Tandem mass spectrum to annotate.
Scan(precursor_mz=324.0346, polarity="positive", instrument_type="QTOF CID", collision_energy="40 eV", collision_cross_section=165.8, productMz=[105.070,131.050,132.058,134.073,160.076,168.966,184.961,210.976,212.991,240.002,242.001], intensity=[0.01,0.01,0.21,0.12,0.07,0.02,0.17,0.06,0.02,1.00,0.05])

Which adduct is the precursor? [M+H]+. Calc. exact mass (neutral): 323.0269. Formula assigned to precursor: C13H15BrN3O2+. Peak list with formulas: 240.002 C10H11BrNO+; 210.976 C9H8BrO+; 184.961 C7H6BrO+; 160.076 C10H10NO+; 134.073 C7H8N3+; 132.058 C7H6N3+. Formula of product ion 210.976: C9H8BrO+. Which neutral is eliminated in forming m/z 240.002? C3H4N2O. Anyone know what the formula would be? C13H14BrN3O2. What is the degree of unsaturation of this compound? 8. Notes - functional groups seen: tertiary amine; benzene ring; aryl bromide. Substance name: 7-bromo-4-[(5-methyl-1,3,4-oxadiazol-2-yl)methyl]-2,3,4,5-tetrahydro-1,4-benzoxazepine. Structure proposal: Cc1nnc(CN2CCOc3ccc(Br)cc3C2)o1.
